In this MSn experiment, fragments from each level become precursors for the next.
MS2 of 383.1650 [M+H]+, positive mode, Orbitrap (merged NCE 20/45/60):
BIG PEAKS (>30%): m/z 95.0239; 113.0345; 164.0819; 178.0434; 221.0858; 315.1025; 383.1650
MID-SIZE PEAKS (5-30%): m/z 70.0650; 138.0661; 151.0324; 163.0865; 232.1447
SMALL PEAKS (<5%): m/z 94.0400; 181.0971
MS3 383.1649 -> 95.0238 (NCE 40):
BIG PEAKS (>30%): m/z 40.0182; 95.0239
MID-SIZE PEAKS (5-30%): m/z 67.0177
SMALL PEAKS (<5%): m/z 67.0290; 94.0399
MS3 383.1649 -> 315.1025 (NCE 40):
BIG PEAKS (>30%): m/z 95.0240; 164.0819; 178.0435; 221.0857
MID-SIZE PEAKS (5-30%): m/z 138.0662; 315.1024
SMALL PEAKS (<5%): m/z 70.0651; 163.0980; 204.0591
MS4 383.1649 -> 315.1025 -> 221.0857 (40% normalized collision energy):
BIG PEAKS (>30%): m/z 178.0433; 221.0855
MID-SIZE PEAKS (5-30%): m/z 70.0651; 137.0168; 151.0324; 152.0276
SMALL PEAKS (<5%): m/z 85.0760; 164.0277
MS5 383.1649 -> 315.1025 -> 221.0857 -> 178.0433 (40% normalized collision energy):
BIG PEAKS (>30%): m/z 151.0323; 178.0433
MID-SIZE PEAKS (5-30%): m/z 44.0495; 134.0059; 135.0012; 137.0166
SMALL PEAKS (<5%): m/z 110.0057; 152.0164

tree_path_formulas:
C19H23N6OS+ -(C15H20N4S)-> C4H3N2O+
C19H23N6OS+ -(C5H8)-> C14H15N6OS+ -(C4H2N2O)-> C10H13N4S+ -(C2H5N)-> C8H8N3S+
formula	C19H22N6OS
smiles	O=C(c1ccnn1C1CCCC1)N1CCN(c2ncnc3ccsc23)CC1
